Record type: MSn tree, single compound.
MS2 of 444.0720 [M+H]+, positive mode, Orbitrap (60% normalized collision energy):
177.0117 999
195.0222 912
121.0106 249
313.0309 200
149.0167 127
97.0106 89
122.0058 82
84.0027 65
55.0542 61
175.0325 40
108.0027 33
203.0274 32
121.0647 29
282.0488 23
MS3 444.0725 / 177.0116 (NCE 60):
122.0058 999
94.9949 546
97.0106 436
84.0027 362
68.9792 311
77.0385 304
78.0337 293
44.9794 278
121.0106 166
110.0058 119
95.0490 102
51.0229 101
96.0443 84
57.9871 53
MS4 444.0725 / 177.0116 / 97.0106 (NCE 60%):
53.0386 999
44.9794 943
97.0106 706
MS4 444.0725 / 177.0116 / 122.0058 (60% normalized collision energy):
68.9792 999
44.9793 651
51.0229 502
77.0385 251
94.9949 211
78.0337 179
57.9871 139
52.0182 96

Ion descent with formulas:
C17H22N3O5S3+, minus C9H17NO4S2 gives C8H5N2OS+, minus C2HNO gives C6H4NS+
FORMULA	C17H21N3O5S3
CLASS	Organic acids and derivatives > Carboxylic acids and derivatives > Carboxylic acid derivatives
SMILES	CN(C(=O)c1cc(-c2cccs2)n(C2CCS(=O)(=O)C2)n1)C1CCS(=O)(=O)C1
